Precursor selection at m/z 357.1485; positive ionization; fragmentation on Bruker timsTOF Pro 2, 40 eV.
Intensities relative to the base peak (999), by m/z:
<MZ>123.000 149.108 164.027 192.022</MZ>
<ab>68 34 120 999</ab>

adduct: [M+H]+
formula: C19H21ClN4O
smiles: Cc1n[nH]c(C)c1C1CCCN1C(=O)c1c(Cl)c2ccccc2n1C
name: 3-chloro-2-[2-(3,5-dimethyl-1H-pyrazol-4-yl)pyrrolidine-1-carbonyl]-1-methyl-1H-indole
